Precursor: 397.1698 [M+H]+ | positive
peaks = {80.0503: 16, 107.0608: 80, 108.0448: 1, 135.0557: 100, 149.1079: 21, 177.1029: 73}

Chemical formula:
C21H24N4O2S
Calculated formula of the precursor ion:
C21H25N4O2S+
In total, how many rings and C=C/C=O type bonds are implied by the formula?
12
Give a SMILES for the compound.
COc1ccc(C)cc1-c1csc(NC(=O)c2cnn(C(C)C)c2C2CC2)n1
Instrument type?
Bruker timsTOF Pro 2
CE:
40 eV
CCS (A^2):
199.9
